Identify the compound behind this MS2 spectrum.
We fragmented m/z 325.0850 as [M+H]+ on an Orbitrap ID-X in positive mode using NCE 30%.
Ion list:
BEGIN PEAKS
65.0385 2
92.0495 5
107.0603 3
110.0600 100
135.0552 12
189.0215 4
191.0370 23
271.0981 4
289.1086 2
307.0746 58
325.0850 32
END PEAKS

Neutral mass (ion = [M+H]+): 325.0850 - 1.0073 = 324.0777 Da.
Even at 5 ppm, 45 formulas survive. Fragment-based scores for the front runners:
C17H13ClN4O -0.2 ppm, 98%
C16H13N4O2P +0.3 ppm, 97%
C14H16N2O5S -0.8 ppm, 97%
C12H10F2N6O3 -1.6 ppm, 97%
Since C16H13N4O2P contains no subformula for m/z 289.1086, and C17H13ClN4O yields C17H13N4O+, the latter is preferred.
Assigned: C17H13ClN4O; ppm error -0.2; rings + double bonds 13.
Going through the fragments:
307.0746 C17H12ClN4+, loss of water (H2O)
271.0981 C17H11N4+, loss of ClH3O
191.0370 C10H8ClN2+, loss of C7H6N2O
189.0215 C10H6ClN2+, loss of C7H8N2O
135.0552 C7H7N2O+, loss of C10H7ClN2
107.0603 C6H7N2+, loss of C11H7ClN2O
92.0495 C6H6N+, loss of C11H8ClN3O
Portions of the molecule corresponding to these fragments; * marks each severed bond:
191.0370 *c1ccnc(-c2ccc(Cl)cc2)n1
189.0215 *c1ccnc(-c2ccc(Cl)cc2)n1
135.0552 *C(=O)NCc1ccccn1
107.0603 *NCc1ccccn1
What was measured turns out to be Clc1ccc(-c2nccc(C(=O)NCc3ccccn3)n2)cc1, i.e. C17H13ClN4O.
